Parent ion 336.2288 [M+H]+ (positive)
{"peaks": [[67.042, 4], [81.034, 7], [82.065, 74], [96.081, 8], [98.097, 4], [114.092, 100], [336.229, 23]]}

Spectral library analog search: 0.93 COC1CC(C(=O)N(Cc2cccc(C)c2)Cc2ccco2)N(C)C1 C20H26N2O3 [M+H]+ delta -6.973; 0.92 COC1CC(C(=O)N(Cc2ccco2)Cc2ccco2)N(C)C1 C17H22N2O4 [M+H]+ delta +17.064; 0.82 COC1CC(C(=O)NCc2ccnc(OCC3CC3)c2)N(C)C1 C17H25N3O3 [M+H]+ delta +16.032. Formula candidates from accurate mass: C18H29N3O3 (+1.9 ppm), C16H31F2N3S (+2.5 ppm), C13H30ClN7O (+4.4 ppm), C18H32ClF2N (+7.1 ppm), C13H27F2N7O (-8.9 ppm); 16 CHNOPSFCl formulas within 10 ppm. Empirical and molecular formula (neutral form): C18H29N3O3. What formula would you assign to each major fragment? 114.092 C6H12NO+, 96.081 C6H10N+, 82.065 C5H8N+. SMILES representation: COC1CC(C(=O)N(Cc2ccco2)C2CCN(C)CC2)N(C)C1. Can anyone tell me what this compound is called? (2S,4S)-N-[(furan-2-yl)methyl]-4-methoxy-1-methyl-N-(1-methylpiperidin-4-yl)pyrrolidine-2-carboxamide. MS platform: Bruker timsTOF Pro 2. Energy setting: 20/40/60 eV combined. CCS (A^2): 180.6.
